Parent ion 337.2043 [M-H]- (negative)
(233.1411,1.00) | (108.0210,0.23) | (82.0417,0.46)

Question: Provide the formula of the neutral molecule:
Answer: C20H26N4O
Question: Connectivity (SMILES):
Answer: O=C(Nc1ccnn1CCc1ccccc1)C1CC1C1CCNCC1
Question: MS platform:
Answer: Bruker timsTOF Pro 2
Question: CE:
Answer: 40 eV
Question: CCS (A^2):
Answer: 192.6
